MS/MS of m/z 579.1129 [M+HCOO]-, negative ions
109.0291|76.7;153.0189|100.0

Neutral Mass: 534.1140
Candidate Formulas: C21H31Cl2F2O7P (-1.0 ppm), C22H27ClO13 (+1.3 ppm), C16H20ClF5N8O5 (-3.4 ppm), C32H23ClN2O2S (-4.1 ppm), C25H25ClFN2O6P (+4.5 ppm); 341 CHNOPSFCl formulas within 5 ppm
Formula: C22H27ClO13
Precursor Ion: C23H28ClO15-
Fragments: 153.0189 C7H5O4-, 109.0291 C6H5O2-
Class: Carbohydrates and carbohydrate conjugates
Groups: ester, phenol, alcohol, glycoside, benzene ring
Smiles: O=C(OC1C2CC3OCC(O)(C1Cl)C2C(OC1OC(CO)C(O)C(O)C1O)O3)c1ccc(O)c(O)c1
Instrument: Orbitrap ID-X
Collision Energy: NCE 60
